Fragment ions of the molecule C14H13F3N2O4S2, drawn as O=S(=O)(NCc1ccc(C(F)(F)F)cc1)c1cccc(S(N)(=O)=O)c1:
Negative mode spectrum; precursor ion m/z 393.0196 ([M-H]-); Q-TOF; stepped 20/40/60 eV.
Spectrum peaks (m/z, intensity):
79.9814[0.26] (H2NO2S-),
108.0449[0.03],
145.0273[0.08] (C7H4F3-),
155.0051[0.04],
156.0123[0.38] (C6H6NO2S-),
183.0233[0.04],
219.9748[0.46] (C6H6NO4S2-),
393.0201[1.00] (C14H12F3N2O4S2-)
